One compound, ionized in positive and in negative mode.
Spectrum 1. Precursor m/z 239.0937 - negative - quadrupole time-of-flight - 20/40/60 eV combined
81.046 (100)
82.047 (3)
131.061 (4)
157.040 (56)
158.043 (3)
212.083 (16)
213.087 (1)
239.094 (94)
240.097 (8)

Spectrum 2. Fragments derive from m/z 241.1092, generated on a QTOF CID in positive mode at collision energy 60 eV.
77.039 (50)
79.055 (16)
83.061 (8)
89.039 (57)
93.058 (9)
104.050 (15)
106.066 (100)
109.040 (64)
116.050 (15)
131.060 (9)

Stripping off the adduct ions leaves 240.1010 from 239.0937 as [M-H]-; 240.1019 from 241.1092 as [M+H]+.
FORMULA: C13H12N4O
FRAGMENTS: from the [M-H]- precursor, 212.083 C12H10N3O-, 157.040 C9H5N2O-, 131.061 C8H7N2-, 81.046 C4H5N2-
SMILES: Cc1[nH]ncc1C(=O)Nc1ccc(CC#N)cc1
